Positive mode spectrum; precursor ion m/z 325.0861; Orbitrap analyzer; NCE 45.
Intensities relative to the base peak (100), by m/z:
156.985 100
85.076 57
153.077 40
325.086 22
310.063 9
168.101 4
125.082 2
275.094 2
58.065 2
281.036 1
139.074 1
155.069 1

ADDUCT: [M+H]+
FORMULA: C14H14ClFN4O2
GROUPS: amide, methoxy, benzene ring, pyrimidine, aryl fluoride, aryl chloride
SMILES: n1c(OC)ncc(NC(=O)c2ccc(F)cc2Cl)c1N(C)C
